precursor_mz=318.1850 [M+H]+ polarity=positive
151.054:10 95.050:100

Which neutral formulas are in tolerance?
C14H27N3O3S (+1.3 ppm), C14H25ClFN5 (-1.7 ppm), C15H28NO4P (+6.7 ppm); 20 CHNOPSFCl formulas within 10 ppm
Deduce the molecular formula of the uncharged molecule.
C14H27N3O3S
Total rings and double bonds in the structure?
3
Resolved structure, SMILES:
CCN(CC)S(=O)(=O)N(CCN(C)C)Cc1ccc(C)o1
Instrument:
Bruker timsTOF Pro 2
CE:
40 eV
Collision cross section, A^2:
169.0
